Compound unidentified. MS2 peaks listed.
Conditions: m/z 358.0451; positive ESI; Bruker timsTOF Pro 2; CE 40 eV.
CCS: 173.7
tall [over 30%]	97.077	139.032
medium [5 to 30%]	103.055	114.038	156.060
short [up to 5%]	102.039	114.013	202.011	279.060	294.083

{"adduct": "[M+H]+", "neutral_mass": "357.0372", "fragments": "139.032 C6H7N2S+; 114.013 C3H4N3S+; 103.055 C8H7+", "formula": "C14H16ClN3O2S2", "rdbe": "8", "smiles": "CC(c1cccc(Cl)c1)S(=O)(=O)c1nnc(N2CCCC2)s1"}
